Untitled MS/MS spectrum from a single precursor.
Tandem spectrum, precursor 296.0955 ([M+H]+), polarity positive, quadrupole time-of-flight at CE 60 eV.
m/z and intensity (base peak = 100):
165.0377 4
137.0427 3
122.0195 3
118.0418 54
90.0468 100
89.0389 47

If [M+H]+ is correct, the neutral compound is 296.0955 - 1.0073 = 295.0882 Da.
formula_candidates=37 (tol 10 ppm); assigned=C14H17NO4S; error=+1.3 ppm; rdbe=7
Observed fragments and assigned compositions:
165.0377 C9H9OS+, loss of C5H9NO3
118.0418 C8H6O+, loss of C6H12NO3S
90.0468 C7H6+, loss of C7H12NO4S
89.0389 C7H5+, loss of C7H13NO4S
Here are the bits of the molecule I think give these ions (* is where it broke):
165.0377 *C(=O)c1ccc(CSC)cc1
118.0418 *Cc1ccc(C(*)=O)cc1
90.0468 *Cc1ccc(*)cc1
89.0389 *Cc1ccc(*)cc1
The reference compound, CSCc1ccc(C(=O)N2CCOC(C(=O)O)C2)cc1, has the formula C14H17NO4S.
